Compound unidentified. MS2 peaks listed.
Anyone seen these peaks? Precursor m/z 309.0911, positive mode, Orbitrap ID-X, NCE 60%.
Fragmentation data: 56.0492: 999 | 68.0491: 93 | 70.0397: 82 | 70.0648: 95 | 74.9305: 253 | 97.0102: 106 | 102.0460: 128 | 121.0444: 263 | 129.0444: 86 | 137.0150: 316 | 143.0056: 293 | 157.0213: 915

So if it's [M+H]+, the molecule itself is 309.0911 - 1.0073 = 308.0838 Da.
Note: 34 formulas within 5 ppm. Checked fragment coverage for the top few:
C14H14ClFN4O -0.6 ppm, 90%
C12H10F2N6O2 +1.6 ppm, 90%
C7H11ClF2N10 +4.4 ppm, 90%
Coverage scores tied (C14H14ClFN4O, C12H10F2N6O2); formula set to C14H14ClFN4O (-0.6 ppm, RDBE 9).
Diagnostic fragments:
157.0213 C8H7ClF+, loss of C6H8N4O
143.0056 C7H5ClF+, loss of C7H10N4O
137.0150 C8H6Cl+, loss of C6H9FN4O
121.0444 C8H6F+, loss of C6H9ClN4O
56.0492 C3H6N+, loss of C11H9ClFN3O
Fragment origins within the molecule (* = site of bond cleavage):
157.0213 *CCc1c(F)cccc1Cl
143.0056 *Cc1c(F)cccc1Cl
137.0150 *CCc1c(*)cccc1Cl
121.0444 *CCc1c(*)cccc1F
Identified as O=C(CCc1c(F)cccc1Cl)N1CC(n2ccnn2)C1 (molecular formula C14H14ClFN4O).
